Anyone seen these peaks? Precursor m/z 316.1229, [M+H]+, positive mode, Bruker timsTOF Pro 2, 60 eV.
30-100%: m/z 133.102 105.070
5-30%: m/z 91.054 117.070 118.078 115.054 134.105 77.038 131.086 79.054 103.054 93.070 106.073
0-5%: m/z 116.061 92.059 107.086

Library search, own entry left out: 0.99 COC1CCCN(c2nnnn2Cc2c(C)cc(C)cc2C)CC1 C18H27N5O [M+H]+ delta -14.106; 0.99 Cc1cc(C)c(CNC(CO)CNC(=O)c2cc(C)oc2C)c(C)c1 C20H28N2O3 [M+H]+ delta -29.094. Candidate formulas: C15H17N5OS (+0.8 ppm), C14H19ClFN3O2 (+2.0 ppm), C12H15F6N3 (-4.4 ppm), C12H18ClF4N3 (+9.8 ppm); 42 CHNOPSFCl formulas within 10 ppm. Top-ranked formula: C15H17N5OS. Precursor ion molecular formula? C15H18N5OS+. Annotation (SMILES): Cc1cc(C)c(CSc2nnc(Cn3cncn3)o2)c(C)c1. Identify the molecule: 2-[(1H-1,2,4-triazol-1-yl)methyl]-5-{[(2,4,6-trimethylphenyl)methyl]sulfanyl}-1,3,4-oxadiazole.
